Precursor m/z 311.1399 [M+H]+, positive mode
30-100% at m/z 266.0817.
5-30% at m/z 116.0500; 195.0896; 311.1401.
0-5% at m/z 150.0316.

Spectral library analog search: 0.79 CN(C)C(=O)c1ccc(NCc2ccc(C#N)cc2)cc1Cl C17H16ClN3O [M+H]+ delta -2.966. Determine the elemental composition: C18H18N2O3. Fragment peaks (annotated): 266.0817 C16H12NO3+; 116.0500 C8H6N+. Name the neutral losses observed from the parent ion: C2H7N (dimethylamine or ethylamine) to 266.0817. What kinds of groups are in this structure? amide; methoxy; nitrile; benzene ring. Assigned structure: COc1cccc(C(=O)N(C)C)c1OCc1ccccc1C#N. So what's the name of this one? 2-[(2-cyanophenyl)methoxy]-3-methoxy-N,N-dimethylbenzamide. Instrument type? Bruker timsTOF Pro 2. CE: 20 eV. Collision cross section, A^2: 164.8.
